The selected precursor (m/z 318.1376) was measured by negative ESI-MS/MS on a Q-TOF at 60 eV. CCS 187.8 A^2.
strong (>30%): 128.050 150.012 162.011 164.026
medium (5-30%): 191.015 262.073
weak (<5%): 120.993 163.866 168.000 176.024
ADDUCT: [M-H]-
CANDIDATE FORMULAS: C17H22ClN3O (-0.8 ppm), C10H21F4N5S (-1.6 ppm), C15H27ClNO2P (-6.0 ppm); 34 CHNOPSFCl formulas within 10 ppm
FORMULA: C17H22ClN3O
FRAGMENTS: 262.073 C13H13ClN3O-, 191.015 C10H6ClNO-, 162.011 C9H5ClN-, 150.012 C8H5ClN-, 128.050 C9H6N-
SMILES: CN(C)C1CCCC1NC(=O)Cc1c[nH]c2ccc(Cl)cc12
